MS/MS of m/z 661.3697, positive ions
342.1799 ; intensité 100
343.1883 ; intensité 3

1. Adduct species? [2M+Na]+
2. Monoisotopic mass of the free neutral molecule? 319.1896
3. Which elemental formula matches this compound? C17H25N3O3
4. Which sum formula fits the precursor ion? C34H50N6NaO6+
5. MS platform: Bruker timsTOF Pro 2
6. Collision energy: 20 eV
7. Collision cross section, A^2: 234.8
